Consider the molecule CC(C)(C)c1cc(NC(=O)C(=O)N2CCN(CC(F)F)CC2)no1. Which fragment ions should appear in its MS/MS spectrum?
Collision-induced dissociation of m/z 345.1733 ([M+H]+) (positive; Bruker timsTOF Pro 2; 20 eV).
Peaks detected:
[345.1741] 100 C15H23F2N4O3+ / [177.0839] 67 C7H11F2N2O+ /
[151.1046] 20 C6H13F2N2+ / [167.0818] 20 C8H11N2O2+ /
[317.1794] 3 C14H23F2N4O2+
Ion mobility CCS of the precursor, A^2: 176.5
